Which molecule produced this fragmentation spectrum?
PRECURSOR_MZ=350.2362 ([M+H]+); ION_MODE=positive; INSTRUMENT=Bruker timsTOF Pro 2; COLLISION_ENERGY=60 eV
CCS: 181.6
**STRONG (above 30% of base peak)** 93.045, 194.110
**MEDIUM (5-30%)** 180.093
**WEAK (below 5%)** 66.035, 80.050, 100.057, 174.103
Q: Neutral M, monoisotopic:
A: 349.2278
Q: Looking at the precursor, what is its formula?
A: C18H29FN5O+
Q: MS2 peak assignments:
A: 194.110 C10H13FN3+, 180.093 C9H11FN3+
Q: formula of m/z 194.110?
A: C10H13FN3+
Q: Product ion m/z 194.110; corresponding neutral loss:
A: C8H16N2O
Q: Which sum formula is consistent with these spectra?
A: C18H28FN5O
Q: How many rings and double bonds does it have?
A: 7
Q: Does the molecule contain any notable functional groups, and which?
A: amide, tertiary amine, piperidine, pyrrolidine, pyrimidine
Q: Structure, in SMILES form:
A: CN(CC(=O)N1CCCCC1)CC1CC(F)CN1Cc1cncnc1
